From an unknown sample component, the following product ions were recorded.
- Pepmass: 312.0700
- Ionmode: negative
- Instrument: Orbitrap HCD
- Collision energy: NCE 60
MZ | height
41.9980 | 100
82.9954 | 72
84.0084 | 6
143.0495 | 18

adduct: [M-H]-
neutral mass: 313.0773
precursor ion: C17H14NO3S-
fragments: 84.0084 C3H2NO2-; 82.9954 C4H3S-; 41.9980 CNO-
diagnostic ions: 41.9980 = cyanate
formula: C17H15NO3S
rdbe: 11
groups: amide, alcohol, benzene ring, furan, thiophene
smiles: O=C(NCC(O)c1ccc(-c2ccco2)cc1)c1cccs1
